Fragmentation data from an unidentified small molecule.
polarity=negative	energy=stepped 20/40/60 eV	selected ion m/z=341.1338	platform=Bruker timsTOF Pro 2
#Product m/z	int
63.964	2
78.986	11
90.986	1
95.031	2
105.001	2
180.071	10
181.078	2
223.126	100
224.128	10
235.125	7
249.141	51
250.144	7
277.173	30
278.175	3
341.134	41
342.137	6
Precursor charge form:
[M-H]-
Give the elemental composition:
C16H23FN2O3S
Translate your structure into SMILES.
CC(C)C(NC(=O)CN1CCS(=O)(=O)CC1)c1ccc(F)cc1
Name:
2-(1,1-dioxo-1lambda6-thiomorpholin-4-yl)-N-[1-(4-fluorophenyl)-2-methylpropyl]acetamide
